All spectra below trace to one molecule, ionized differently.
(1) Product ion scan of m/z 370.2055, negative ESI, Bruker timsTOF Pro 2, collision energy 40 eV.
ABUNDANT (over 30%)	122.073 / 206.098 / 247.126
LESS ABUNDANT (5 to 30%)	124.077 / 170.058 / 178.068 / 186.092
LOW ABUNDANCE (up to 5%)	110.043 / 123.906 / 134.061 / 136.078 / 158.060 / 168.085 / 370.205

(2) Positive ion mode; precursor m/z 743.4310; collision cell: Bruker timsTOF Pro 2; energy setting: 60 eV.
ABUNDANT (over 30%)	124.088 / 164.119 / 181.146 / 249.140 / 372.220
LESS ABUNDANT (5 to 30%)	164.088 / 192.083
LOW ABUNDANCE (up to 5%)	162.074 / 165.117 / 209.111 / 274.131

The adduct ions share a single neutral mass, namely 371.2128 from 370.2055 as [M-H]-; 371.2119 from 743.4310 as [2M+H]+.
Proposed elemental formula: C20H26FN5O. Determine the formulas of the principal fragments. from the [2M+H]+ precursor, 372.220 C20H27FN5O+, 249.140 C14H18FN2O+. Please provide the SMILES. CC(C)(NC(=O)C1CCN(c2ccccc2F)C1)c1nnc2n1CCCC2.
